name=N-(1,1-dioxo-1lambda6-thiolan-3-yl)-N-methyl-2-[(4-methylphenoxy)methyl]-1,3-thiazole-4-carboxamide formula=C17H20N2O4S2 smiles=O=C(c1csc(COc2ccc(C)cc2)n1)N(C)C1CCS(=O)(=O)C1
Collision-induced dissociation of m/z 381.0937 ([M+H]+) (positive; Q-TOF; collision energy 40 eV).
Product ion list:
Big peaks, >30% | 124.9939 [C5H3NOS+],232.0436 [C12H10NO2S+]
Mid-size peaks, 5-30% | 96.9988 [C4H3NS+],98.0063 [C4H4NS+],132.0571,133.0653,163.0228,173.0301,181.0430 [C8H9N2OS+],186.0552,204.0480 [C11H10NOS+],234.0409
Small peaks, <5% | 144.0821,188.0528 [C11H10NS+]
CCS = 186.8
